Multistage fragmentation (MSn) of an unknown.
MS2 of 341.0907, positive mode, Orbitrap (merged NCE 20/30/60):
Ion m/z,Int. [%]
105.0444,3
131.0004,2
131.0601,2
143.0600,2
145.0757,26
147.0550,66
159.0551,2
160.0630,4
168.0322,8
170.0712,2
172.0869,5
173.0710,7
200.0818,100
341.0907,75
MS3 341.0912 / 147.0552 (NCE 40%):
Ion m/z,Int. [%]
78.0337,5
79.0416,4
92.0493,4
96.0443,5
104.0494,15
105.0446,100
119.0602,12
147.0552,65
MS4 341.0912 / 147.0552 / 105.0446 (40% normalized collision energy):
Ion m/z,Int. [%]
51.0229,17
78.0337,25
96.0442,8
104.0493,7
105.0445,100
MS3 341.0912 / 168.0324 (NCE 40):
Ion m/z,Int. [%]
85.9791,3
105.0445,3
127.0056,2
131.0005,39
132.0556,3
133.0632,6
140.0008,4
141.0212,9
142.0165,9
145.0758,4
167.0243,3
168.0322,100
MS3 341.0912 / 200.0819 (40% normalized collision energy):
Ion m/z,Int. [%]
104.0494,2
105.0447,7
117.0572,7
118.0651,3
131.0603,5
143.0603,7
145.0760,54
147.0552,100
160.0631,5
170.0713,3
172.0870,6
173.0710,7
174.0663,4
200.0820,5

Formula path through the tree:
C16H14ClN6O+, minus C9H7N3O gives C7H7ClN3+
C16H14ClN6O+, minus C5H4ClN3 gives C11H10N3O+
Note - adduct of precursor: [M+H]+. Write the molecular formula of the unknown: C16H13ClN6O. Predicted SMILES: O=c1ccc(-c2ccncc2)nn1C1CN(c2ncc(Cl)cn2)C1.
